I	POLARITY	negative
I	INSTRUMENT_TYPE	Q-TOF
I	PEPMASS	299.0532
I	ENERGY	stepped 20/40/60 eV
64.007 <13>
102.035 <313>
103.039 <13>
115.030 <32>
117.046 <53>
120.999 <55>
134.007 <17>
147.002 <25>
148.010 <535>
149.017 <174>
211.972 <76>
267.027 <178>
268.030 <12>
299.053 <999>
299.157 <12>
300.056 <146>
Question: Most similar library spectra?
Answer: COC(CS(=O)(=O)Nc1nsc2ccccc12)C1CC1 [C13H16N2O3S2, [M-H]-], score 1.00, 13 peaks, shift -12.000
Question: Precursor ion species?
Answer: [M-H]-
Question: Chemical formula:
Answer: C12H16N2O3S2
Question: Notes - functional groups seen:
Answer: methoxy; sulfonamide; benzene ring
Question: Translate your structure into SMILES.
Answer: CCC(CS(=O)(=O)Nc1nsc2ccccc12)OC
Question: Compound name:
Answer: N-(1,2-benzothiazol-3-yl)-2-methoxybutane-1-sulfonamide
